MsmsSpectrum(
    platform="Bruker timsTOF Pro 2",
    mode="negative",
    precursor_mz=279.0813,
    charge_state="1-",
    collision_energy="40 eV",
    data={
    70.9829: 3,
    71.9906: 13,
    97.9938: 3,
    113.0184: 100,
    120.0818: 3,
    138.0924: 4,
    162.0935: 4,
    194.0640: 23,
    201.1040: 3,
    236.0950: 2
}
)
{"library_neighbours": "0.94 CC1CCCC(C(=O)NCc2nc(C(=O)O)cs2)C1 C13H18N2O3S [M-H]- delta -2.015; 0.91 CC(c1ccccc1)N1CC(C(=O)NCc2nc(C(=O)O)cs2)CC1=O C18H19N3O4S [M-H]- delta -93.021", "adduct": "[M-H]-", "formula": "C13H16N2O3S", "fragments": "138.0924 C8H12NO-, 120.0818 C8H10N-, 113.0184 C4H5N2S-", "groups": "carboxylic acid, amide, thiazole", "smiles": "O=C(O)c1csc(CNC(=O)C2CC3CCC2C3)n1"}
